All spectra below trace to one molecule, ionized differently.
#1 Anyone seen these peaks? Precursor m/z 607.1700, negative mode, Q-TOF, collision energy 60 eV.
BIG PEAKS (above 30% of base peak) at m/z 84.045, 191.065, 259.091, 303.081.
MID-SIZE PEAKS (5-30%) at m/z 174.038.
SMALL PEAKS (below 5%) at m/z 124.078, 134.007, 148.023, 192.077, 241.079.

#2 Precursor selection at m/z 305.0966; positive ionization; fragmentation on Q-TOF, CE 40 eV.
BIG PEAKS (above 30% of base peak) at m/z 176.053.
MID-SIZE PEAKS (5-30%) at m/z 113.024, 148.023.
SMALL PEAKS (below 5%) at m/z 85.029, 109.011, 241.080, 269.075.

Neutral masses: 304.0886 from 607.1700 as [2M-H]-; 304.0893 from 305.0966 as [M+H]+.
{"formula": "C15H16N2O3S", "fragments": "from the [2M-H]- precursor, 303.081 C15H15N2O3S-, 259.091 C14H15N2OS-, 191.065 C10H11N2S-, 148.023 C8H6NS-, 84.045 C4H6NO-", "smiles": "O=C(O)C1CC1C(=O)NCCCc1nc2ccccc2s1", "name": "2-{[3-(1,3-benzothiazol-2-yl)propyl]carbamoyl}cyclopropane-1-carboxylic acid"}
